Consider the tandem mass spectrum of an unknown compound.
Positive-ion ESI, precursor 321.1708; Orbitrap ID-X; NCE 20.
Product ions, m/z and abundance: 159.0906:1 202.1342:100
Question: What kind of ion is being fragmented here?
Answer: [M+H]+
Question: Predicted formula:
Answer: C19H20N4O
Question: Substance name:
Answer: iGOT1-01
Question: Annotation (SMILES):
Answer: [nH]1ccc2c(N3CCN(C(=O)Nc4ccccc4)CC3)cccc12
